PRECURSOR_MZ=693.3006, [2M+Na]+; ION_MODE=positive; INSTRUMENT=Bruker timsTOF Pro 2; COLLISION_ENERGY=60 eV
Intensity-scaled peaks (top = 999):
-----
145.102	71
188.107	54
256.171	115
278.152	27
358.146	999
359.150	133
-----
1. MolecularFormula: C18H25NO3S
2. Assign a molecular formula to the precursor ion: C36H50N2NaO6S2+
3. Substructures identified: amide, sulfone, benzene ring, pyrrolidine
4. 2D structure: CC1CC(c2ccccc2)CN1C(=O)CC1(CS(C)(=O)=O)CC1
